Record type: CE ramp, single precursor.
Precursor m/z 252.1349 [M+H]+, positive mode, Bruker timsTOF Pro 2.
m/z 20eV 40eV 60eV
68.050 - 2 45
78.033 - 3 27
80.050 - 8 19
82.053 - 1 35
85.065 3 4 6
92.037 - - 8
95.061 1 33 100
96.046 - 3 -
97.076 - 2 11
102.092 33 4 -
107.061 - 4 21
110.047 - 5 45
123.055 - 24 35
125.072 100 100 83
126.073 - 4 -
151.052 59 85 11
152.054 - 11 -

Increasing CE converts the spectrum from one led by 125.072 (C6H9N2O+) to one led by 95.061 (C5H7N2+).
1. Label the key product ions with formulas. 151.052 C7H7N2O2+, 125.072 C6H9N2O+, 123.055 C6H7N2O+, 110.047 C5H6N2O+, 107.061 C6H7N2+, 102.092 C5H12NO+, 97.076 C5H9N2+, 95.061 C5H7N2+
2. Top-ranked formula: C12H17N3O3
3. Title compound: 1-(1-methyl-2-oxo-1,2-dihydropyridin-3-yl)-3-[(oxolan-2-yl)methyl]urea
4. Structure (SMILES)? Cn1cccc(NC(=O)NCC2CCCO2)c1=O
